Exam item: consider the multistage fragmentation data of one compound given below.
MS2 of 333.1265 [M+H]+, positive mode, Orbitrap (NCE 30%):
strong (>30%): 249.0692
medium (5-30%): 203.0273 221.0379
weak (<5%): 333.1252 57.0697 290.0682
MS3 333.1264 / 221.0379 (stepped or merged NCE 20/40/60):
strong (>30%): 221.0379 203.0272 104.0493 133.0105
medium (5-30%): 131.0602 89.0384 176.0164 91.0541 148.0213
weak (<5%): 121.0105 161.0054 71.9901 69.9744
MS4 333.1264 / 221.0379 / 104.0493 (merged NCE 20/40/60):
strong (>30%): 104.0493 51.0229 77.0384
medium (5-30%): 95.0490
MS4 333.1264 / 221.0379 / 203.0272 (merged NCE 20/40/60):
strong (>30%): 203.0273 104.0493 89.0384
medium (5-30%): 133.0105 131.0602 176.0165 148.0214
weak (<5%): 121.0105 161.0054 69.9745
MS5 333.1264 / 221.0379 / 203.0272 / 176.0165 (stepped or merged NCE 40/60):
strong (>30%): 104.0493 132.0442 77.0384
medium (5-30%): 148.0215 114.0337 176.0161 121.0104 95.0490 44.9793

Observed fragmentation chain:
C17H21N2O3S+, minus C7H12O gives C10H9N2O2S+, minus H2O gives C10H7N2OS+, minus CHN gives C9H6NOS+
Write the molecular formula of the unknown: C17H20N2O3S
Canonical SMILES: CCCCC(=O)Nc1nc(-c2ccccc2)c(C(=O)OCC)s1
